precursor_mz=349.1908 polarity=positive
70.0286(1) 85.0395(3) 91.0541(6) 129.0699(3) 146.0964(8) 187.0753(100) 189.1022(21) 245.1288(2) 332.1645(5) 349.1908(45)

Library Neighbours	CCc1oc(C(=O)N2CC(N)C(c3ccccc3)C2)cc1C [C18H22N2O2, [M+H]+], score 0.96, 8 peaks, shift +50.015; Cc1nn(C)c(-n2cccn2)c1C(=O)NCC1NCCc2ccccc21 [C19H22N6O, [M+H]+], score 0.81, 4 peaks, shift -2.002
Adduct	[M+H]+
Candidate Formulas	C22H24N2O2 (-0.7 ppm), C17H25ClN6 (+1.7 ppm), C9H23F3N8O3 (-2.9 ppm); 20 CHNOPSFCl formulas within 5 ppm
Formula	C22H24N2O2
Fragments	332.1645 C22H22NO2+; 189.1022 C11H13N2O+; 187.0753 C12H11O2+; 146.0964 C10H12N+; 91.0541 C7H7+
Neutral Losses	H3N (ammonia) to 332.1645
Smiles	Cc1ccc(C)c2c(C)c(C(=O)N3CC(N)C(c4ccccc4)C3)oc12
Instrument	Orbitrap ID-X
Collision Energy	20% (normalized)
